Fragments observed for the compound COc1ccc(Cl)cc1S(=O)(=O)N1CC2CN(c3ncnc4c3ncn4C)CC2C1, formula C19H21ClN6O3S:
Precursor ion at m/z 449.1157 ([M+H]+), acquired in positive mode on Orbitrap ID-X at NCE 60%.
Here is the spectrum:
>30%: [200.0932, 148.0745, 203.1042, 202.1089, 214.1090, 176.0933, 150.0776, 164.0933, 162.0776]
5-30%: [174.0777, 94.0652, 201.1011]
